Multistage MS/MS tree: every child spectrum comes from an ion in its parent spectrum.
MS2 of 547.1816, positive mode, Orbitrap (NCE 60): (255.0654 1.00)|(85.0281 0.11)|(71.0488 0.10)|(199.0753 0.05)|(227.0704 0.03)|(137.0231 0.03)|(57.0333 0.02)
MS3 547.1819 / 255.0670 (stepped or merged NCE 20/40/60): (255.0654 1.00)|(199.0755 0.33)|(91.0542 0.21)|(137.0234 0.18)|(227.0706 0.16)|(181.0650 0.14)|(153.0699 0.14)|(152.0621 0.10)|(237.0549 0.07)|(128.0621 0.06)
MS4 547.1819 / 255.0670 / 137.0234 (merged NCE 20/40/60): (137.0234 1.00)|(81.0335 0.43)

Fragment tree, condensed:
C27H31O12+, minus C12H20O8 gives C15H11O4+
Question: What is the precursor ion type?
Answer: [M+H]+
Question: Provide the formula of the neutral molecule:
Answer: C27H30O12
Question: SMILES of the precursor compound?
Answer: CC1OC(Oc2ccc(-c3coc4cc(OC5OC(C)C(O)C(O)C5O)ccc4c3=O)cc2)C(O)C(O)C1O
Question: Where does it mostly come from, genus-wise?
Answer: Streptomyces
